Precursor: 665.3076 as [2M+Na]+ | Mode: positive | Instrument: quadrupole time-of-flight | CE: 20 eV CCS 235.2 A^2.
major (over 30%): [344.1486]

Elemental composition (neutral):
C18H19N5O
